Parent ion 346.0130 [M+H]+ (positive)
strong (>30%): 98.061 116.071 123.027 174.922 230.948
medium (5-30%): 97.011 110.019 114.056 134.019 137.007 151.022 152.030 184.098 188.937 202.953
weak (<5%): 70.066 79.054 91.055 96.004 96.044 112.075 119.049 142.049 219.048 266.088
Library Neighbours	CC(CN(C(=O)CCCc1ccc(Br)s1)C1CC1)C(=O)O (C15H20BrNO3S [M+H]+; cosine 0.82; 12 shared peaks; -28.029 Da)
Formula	C13H16BrNO3S
Fragments	230.948 C8H8BrOS+, 174.922 C5H4BrS+, 123.027 C7H7S+, 116.071 C5H10NO2+, 98.061 C5H8NO+
Groups	carboxylic acid, amide, pyrrolidine, thiophene, aryl bromide
Smiles	C1C(C(=O)O)CCN1C(=O)CCCc1ccc(Br)s1
Instrument	Bruker timsTOF Pro 2
Collision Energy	40 eV
Ccs	166.7
